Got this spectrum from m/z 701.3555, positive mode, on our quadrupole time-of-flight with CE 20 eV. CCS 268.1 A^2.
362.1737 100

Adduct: [2M+Na]+
Neutral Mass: 339.1834
Formula: C21H25NO3
Fragments: 362.1737 C21H25NNaO3+
